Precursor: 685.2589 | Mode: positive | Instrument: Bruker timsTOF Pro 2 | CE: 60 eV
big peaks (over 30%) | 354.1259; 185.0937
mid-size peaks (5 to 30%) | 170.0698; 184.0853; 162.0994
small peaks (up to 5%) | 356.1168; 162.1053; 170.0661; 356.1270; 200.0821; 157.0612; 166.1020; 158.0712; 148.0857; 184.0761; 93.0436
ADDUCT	[2M+Na]+
FORMULA	C17H21N3O2S
GROUPS	sulfone, benzene ring
SMILES	Cc1ccc(S(=O)(=O)Cc2nnc(C3CC3)n2C2CC2)c(C)c1
